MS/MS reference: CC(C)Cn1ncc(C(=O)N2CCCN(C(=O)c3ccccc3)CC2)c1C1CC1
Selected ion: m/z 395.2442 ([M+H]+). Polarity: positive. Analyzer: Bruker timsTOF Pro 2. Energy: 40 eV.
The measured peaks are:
```text
80.050 ... 5 = C5H6N+
107.061 ... 37 = C6H7N2+
135.056 ... 41 = C7H7N2O+
163.124 ... 50 = C10H15N2+
191.119 ... 100 = C11H15N2O+
```
